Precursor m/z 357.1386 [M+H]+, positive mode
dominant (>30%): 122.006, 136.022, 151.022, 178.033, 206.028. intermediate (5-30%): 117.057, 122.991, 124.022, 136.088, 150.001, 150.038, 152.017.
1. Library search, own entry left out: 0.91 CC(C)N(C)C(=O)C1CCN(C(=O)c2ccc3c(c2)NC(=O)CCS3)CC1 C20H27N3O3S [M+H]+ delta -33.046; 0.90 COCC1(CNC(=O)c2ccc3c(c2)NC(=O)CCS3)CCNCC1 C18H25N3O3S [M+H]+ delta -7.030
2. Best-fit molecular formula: C18H20N4O2S
3. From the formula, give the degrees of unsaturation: 11
4. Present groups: amide; lactam; thioether; benzene ring; pyrimidine
5. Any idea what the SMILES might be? CC(C)(C)c1ncc(NC(=O)c2ccc3c(c2)NC(=O)CCS3)cn1
6. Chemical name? N-(2-tert-butylpyrimidin-5-yl)-4-oxo-2,3,4,5-tetrahydro-1,5-benzothiazepine-7-carboxamide
7. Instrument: Bruker timsTOF Pro 2
8. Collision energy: 60 eV
9. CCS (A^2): 200.1
